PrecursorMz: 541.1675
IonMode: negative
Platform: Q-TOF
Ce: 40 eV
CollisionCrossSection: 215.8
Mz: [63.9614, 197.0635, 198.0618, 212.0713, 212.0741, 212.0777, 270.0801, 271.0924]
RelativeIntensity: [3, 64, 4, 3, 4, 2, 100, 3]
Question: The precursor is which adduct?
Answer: [2M-H]-
Question: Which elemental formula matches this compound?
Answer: C12H17NO4S
Question: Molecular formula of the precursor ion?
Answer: C24H33N2O8S2-
Question: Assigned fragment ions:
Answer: 270.0801 C12H16NO4S-, 212.0741 C10H14NO2S-, 197.0635 C10H13O2S-
Question: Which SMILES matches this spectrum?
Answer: Cc1cc(C)c(C)c(S(=O)(=O)NCC(=O)O)c1C
Question: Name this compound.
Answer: 2-(2,3,5,6-tetramethylbenzenesulfonamido)acetic acid
